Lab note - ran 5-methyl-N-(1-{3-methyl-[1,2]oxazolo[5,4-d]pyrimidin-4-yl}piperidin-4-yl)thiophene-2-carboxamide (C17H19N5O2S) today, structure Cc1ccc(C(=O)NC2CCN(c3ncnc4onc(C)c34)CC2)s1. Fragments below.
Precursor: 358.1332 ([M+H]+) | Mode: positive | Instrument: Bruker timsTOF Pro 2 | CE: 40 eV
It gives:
**dominant (above 30% of base peak)** 125.0066 [C6H5OS+] 186.0670 [C10H8N3O+]
**intermediate (5-30%)** 80.0140 116.0504 159.0560 163.0620 [C7H7N4O+] 174.0675 [C9H8N3O+] 217.1089 [C11H13N4O+]
**minor (below 5%)** 80.0505 [C5H6N+] 97.0111 [C5H5S+] 107.0245 131.0612 132.0452 143.0610 168.0561 173.0719 188.0824 [C10H10N3O+] 189.0781 [C9H9N4O+] 200.0820 [C11H10N3O+]
Ion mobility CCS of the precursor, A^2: 185.0
